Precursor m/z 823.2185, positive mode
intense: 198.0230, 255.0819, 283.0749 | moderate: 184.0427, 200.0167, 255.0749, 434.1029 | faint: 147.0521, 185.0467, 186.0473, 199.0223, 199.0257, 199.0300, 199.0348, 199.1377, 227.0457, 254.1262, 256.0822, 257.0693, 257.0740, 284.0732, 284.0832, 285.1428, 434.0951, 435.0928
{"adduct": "[2M+H]+", "neutral_mass": "411.1064", "formula": "C18H19F2N3O4S", "groups": "amide; aniline nitrogen; sulfonamide; benzene ring; aryl fluoride", "smiles": "CCN(CC(=O)Nc1c(F)cccc1F)C(=O)c1cccc(NS(C)(=O)=O)c1", "name": "N-(2,6-difluorophenyl)-2-[N-ethyl-1-(3-methanesulfonamidophenyl)formamido]acetamide", "instrument": "Bruker timsTOF Pro 2", "collision_energy": "60 eV", "ccs": "267.0"}
